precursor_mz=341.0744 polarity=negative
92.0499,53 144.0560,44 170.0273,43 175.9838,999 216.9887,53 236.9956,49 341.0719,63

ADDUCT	[M-H]-
FORMULA	C13H18N4O3S2
SMILES	Cc1nccn1CCCNC(=O)c1sc(S(N)(=O)=O)cc1C
INSTRUMENT	Orbitrap ID-X
COLLISION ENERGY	NCE 30
